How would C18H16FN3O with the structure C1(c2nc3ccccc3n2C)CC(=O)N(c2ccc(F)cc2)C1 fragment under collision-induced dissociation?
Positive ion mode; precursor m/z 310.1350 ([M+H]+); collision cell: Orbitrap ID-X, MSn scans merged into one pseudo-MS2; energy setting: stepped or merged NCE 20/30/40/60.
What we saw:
75.023:20[C6H3+] 92.049:9[C6H6N+] 96.037:16[C6H5F+] 124.056:60[C7H7FN+] 145.076:46[C9H9N2+] 159.092:23[C10H11N2+] 187.087:100[C11H11N2O+] 310.135:41[C18H17FN3O+]
